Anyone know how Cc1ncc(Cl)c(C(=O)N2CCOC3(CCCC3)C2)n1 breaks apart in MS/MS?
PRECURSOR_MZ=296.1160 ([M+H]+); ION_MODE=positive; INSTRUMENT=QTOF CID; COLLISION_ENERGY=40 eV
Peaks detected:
77.039 72 C6H5+
79.055 319 C6H7+
81.071 474 C6H9+
99.996 91
110.097 41 C7H12N+
124.113 48 C8H14N+
127.006 999 C5H4ClN2+
129.022 50 C5H6ClN2+
154.017 749 C6H5ClN3+
155.001 109 C6H4ClN2O+
170.048 44 C7H9ClN3+
173.013 24
198.043 409 C8H9ClN3O+
